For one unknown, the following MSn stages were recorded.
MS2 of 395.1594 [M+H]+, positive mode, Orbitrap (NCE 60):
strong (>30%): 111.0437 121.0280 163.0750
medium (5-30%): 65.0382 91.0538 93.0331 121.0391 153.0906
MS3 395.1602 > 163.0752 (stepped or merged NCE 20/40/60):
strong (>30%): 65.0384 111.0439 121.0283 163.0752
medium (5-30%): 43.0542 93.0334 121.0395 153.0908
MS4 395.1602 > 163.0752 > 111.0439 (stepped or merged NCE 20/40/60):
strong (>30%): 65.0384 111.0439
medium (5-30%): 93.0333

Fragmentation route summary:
C22H23N2O5+ -(C12H12N2O3)-> C10H11O2+ -(C4H4)-> C6H7O2+
Neutral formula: C22H22N2O5
Suggested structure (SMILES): CCCOc1cccc(C(=O)Nc2cc(NC(=O)c3ccco3)ccc2OC)c1
